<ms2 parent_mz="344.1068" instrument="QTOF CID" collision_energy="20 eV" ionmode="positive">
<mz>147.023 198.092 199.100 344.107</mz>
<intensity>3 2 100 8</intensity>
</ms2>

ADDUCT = [M+H]+
NEUTRAL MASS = 343.0991
CANDIDATE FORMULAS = C17H17N3O3S (+1.3 ppm), C18H18NO4P (+6.4 ppm), C17H17F4NS (-6.6 ppm), C12H21ClF2N3O2P (-9.5 ppm); 77 CHNOPSFCl formulas within 10 ppm
FORMULA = C17H17N3O3S
FRAGMENTS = 199.100 C13H13NO+
SMILES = CN(c1ccc(Oc2ccccc2)cc1)S(=O)(=O)c1cn(C)cn1
NAME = N,1-dimethyl-N-(4-phenoxyphenyl)-1H-imidazole-4-sulfonamide
